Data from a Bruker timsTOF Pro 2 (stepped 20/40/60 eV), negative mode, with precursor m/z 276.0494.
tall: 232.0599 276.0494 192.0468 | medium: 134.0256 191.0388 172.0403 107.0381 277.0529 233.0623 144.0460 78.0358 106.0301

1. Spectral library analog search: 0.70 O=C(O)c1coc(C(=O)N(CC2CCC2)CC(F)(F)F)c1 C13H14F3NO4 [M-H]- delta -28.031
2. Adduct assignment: [M-H]-
3. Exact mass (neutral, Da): 277.0562
4. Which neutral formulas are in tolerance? C9H13ClFN5S (+0.9 ppm), C11H10F3NO4 (+1.7 ppm), C6H14ClF2N5OS (-3.2 ppm), C11H16ClNO3S (+9.9 ppm), C17H8FNO2 (+10.0 ppm); 38 CHNOPSFCl formulas within 10 ppm
5. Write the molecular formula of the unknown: C11H10F3NO4
6. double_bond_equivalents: 6
7. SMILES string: CC(C(=O)Nc1ccc(O)c(C(=O)O)c1)C(F)(F)F
